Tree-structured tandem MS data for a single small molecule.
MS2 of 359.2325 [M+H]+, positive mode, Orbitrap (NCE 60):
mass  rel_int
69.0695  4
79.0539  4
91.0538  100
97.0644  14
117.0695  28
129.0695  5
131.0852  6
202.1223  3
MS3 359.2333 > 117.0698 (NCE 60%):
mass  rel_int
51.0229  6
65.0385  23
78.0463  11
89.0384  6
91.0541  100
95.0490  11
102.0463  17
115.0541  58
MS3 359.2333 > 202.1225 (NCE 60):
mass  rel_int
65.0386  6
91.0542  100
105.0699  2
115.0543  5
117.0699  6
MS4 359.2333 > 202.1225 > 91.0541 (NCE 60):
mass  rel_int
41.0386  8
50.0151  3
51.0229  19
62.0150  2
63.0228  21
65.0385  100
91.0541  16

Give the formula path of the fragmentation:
C21H31N2O3+ -(C12H22N2O3)-> C9H9+
C21H31N2O3+ -(C8H15NO2)-> C13H16NO+ -(C6H9NO)-> C7H7+
Formula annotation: C21H30N2O3. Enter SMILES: O=C(N1CCC(Cc2ccccc2)CC1)N1CCOC2(CCCOC2)C1.
